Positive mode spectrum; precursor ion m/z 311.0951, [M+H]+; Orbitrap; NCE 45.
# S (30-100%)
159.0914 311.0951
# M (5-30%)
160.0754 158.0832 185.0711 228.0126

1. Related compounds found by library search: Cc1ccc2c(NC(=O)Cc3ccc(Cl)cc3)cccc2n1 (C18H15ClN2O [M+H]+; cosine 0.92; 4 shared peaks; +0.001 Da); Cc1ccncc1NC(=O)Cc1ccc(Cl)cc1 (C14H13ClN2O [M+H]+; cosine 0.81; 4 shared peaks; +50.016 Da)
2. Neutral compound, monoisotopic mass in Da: 310.0873
3. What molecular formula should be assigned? C18H15ClN2O
4. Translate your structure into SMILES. c1cccc(C(C(=O)Nc2ccccc2Cl)n2cccc2)c1
